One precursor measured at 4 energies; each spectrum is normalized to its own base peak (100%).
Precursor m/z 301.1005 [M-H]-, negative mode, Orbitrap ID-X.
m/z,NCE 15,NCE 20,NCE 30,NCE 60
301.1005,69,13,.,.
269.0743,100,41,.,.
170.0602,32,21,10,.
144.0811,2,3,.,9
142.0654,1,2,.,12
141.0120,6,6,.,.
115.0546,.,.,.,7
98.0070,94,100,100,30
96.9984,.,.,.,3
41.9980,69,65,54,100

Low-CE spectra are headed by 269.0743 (C15H13N2OS-); high-CE spectra are headed by 41.9980 (CNO-).
FRAGMENTS	269.0743 C15H13N2OS-; 170.0602 C11H8NO-; 142.0654 C10H8N-; 98.0070 C4H4NS-; 41.9980 CNO-
FORMULA	C16H18N2O2S
SMILES	COC1(CNC(=O)Nc2cccs2)Cc2ccccc2C1
